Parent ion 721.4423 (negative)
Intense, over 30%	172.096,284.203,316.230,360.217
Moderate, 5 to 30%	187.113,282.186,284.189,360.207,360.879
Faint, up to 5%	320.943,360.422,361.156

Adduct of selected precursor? [2M-H]-
Based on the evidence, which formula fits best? C21H31NO4
In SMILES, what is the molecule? COCC1(C(=O)O)CCCN(C(=O)CCc2ccc(C(C)(C)C)cc2)C1
Can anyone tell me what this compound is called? 1-[3-(4-tert-butylphenyl)propanoyl]-3-(methoxymethyl)piperidine-3-carboxylic acid
MS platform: Bruker timsTOF Pro 2
Collision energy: 60 eV
Collision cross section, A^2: 270.2
